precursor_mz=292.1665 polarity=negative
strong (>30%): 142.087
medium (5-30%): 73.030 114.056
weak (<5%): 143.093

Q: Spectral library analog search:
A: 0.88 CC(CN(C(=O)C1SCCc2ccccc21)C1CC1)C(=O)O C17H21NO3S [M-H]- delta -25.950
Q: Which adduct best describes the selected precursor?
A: [M-H]-
Q: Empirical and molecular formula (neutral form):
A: C15H23N3O3
Q: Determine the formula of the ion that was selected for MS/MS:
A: C15H22N3O3-
Q: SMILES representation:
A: OC(=O)C(C)CN(C(=O)Cc1c(C)nn(C)c1C)C1CC1
Q: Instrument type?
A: Bruker timsTOF Pro 2
Q: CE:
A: 40 eV
Q: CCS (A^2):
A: 173.6
